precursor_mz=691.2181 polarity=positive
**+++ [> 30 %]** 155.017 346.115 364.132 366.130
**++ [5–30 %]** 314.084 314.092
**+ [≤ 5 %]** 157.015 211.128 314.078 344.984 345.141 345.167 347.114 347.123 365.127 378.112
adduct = [2M+H]+
formula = C15H23NO4S2
name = 3-tert-butyl-4-[4-(methoxymethyl)thiophene-2-carbonyl]-1lambda6-thiomorpholine-1,1-dione
smiles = C1(C(C)(C)C)CS(=O)(=O)CCN1C(=O)c1cc(COC)cs1
instrument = Bruker timsTOF Pro 2
collision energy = stepped 20/40/60 eV
ccs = 247.0
